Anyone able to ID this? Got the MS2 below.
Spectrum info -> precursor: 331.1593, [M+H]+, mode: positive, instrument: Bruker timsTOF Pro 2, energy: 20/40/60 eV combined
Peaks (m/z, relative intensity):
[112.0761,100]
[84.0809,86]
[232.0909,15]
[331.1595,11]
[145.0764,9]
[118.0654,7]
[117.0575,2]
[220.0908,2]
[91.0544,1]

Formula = C17H22N4OS
Smiles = CCn1c(SCN2CCCCC2=O)nnc1-c1ccccc1C
